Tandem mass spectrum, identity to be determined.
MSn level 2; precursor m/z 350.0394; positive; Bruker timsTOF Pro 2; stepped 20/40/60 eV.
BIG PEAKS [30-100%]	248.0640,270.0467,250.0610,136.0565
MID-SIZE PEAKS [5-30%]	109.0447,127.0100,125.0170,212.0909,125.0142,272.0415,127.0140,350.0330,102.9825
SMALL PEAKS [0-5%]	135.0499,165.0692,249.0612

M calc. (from [M+Na]+): 350.0394 - 22.9892 = 327.0502 Da
Elemental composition C15H15ClFNO2S (+1.8 ppm, RDBE 8), picked from 90 formulas within 10 ppm.
Fragment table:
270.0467 C14H11ClFNNa+, loss of CH4O2S
249.0612 C13H12FNOS+, loss of C2H3ClNaO
248.0640 C14H12ClFN+, loss of CH3NaO2S
136.0565 C8H7FN+, loss of C7H8ClNaO2S
125.0142 C7H6Cl+, loss of C8H9FNNaO2S; chlorobenzyl
109.0447 C7H6F+, loss of C8H9ClNNaO2S; fluorobenzyl
102.9825 CH4NaO2S+, loss of C14H11ClFN
Fragment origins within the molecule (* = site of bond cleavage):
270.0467 *Cc1cc(F)ccc1NCc1ccccc1Cl
248.0640 *Cc1cc(F)ccc1NCc1ccccc1Cl
136.0565 *CNc1ccc(F)cc1C*
125.0142 *Cc1ccccc1Cl
The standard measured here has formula C15H15ClFNO2S and structure CS(=O)(=O)Cc1cc(F)ccc1NCc1ccccc1Cl.
